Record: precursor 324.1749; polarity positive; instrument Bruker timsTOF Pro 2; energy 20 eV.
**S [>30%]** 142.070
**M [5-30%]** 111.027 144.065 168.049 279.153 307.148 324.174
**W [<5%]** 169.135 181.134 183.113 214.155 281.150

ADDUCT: [M+H]+
FORMULA: C16H25N3O2S
FRAGMENTS: 307.148 C16H23N2O2S+, 279.153 C15H23N2OS+, 168.049 C8H10NOS+, 142.070 C7H12NS+, 111.027 C6H7S+
SMILES: CN(CCc1cccs1)C(=O)NCC1CCC(C(N)=O)CC1
NAME: (1r,4r)-4-[({methyl[2-(thiophen-2-yl)ethyl]carbamoyl}amino)methyl]cyclohexane-1-carboxamide
